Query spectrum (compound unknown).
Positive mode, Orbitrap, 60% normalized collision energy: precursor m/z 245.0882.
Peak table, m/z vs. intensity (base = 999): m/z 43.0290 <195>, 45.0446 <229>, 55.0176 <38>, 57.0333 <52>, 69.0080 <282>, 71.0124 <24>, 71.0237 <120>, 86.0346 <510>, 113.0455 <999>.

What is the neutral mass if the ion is [M+H]+? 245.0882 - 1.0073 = 244.0809 Da.
Mass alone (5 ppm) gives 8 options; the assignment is C8H12N4O5, error +0.6 ppm, RDBE 5.
Assigned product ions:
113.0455 C3H5N4O+, loss of an anhydropentose (C5H8O4)
57.0333 C3H5O+, loss of C5H8N4O4
55.0176 C3H3O+, loss of C5H10N4O4
Which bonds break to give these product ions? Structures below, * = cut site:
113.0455 *n1cnc(N)nc1=O
Which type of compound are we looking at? Organic oxygen compounds > Organooxygen compounds > Carbohydrates and carbohydrate conjugates
The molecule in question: 5-azacytidine (C8H12N4O5), SMILES Nc1ncn(C2OC(CO)C(O)C2O)c(=O)n1.
